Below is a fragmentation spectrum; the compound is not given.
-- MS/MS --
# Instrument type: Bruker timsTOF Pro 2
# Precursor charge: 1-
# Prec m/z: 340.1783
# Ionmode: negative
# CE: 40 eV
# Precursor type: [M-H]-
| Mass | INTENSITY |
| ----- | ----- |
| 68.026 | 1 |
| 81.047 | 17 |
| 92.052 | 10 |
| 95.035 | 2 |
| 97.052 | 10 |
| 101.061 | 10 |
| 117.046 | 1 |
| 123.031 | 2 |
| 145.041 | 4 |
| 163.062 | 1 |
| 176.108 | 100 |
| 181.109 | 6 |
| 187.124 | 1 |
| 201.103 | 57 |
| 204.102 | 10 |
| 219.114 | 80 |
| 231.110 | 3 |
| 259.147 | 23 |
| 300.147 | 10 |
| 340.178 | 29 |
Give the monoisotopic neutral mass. 341.1852. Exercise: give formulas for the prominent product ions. 300.147 C15H18N5O2-, 219.114 C12H15N2O2-, 201.103 C12H13N2O-, 176.108 C11H14NO-, 97.052 C3H5N4-. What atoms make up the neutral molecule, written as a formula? C18H23N5O2. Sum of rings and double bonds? 10. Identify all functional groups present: amide, benzene ring. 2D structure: CC(C)(C)C(=O)Nc1ccccc1C(=O)NCc1nncn1C1CC1.
